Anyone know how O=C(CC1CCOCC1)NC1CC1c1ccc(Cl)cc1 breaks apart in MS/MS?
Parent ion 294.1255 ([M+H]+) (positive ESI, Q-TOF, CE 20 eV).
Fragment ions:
Medium (5 to 30%): [127.076 [C7H11O2+] 125.016 [C7H6Cl+] 294.126 [C16H21ClNO2+]]
Strong (over 30%): [168.058 [C9H11ClN+] 151.031 [C9H8Cl+] 83.050 [C5H7O+]]
